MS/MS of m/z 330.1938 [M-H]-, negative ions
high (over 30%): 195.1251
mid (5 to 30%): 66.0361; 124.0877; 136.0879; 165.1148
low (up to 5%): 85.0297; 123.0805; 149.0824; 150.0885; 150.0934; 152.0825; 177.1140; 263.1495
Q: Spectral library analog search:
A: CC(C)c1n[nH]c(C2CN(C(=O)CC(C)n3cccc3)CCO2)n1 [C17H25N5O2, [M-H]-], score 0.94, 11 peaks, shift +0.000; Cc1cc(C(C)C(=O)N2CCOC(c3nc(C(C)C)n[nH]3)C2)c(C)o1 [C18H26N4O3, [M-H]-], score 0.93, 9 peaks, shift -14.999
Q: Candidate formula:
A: C17H25N5O2
Q: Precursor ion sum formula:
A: C17H24N5O2-
Q: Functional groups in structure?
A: amide, morpholine
Q: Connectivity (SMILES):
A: CCCc1n[nH]c(C2CN(C(=O)CC(C)n3cccc3)CCO2)n1
Q: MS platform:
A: Bruker timsTOF Pro 2
Q: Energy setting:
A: 40 eV
Q: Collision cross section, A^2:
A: 180.9
